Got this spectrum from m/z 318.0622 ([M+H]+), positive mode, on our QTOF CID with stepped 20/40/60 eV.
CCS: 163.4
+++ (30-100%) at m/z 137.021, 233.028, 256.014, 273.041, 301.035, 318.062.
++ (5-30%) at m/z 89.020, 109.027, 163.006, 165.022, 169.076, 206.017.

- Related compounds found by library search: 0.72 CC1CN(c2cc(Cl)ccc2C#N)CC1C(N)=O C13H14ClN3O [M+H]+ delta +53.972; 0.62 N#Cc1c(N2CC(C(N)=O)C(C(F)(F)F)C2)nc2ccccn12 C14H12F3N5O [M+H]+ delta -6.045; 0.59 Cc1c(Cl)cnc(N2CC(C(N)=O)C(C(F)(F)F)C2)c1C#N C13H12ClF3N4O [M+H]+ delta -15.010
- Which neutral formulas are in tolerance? C13H16FNO3S2 (-2.0 ppm), C13H11ClF3N3O (+2.0 ppm), C9H13F2NO9 (-2.9 ppm), C10H13Cl2N7O (-3.0 ppm), C7H14Cl2FN7O2 (-6.6 ppm); 66 CHNOPSFCl formulas within 10 ppm
- What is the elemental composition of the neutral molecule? C13H11ClF3N3O
- What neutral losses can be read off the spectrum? H3N (ammonia) to 301.035, CH3NO (formamide (or NH3 + CO)) to 273.041
- Proposed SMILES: C1C(C(F)(F)F)C(C(N)=O)CN1c1cc(Cl)ccc1C#N
- Best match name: (3S,4S)-1-(5-chloro-2-cyanophenyl)-4-(trifluoromethyl)pyrrolidine-3-carboxamide
